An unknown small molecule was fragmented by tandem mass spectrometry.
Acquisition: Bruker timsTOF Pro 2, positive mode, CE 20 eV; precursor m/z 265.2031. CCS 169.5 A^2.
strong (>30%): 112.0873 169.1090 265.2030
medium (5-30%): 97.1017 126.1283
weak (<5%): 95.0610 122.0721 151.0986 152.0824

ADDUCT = [M+H]+
FORMULA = C14H24N4O
SMILES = Cc1n[nH]c(C)c1NC(=O)CNC1CCCC1(C)C
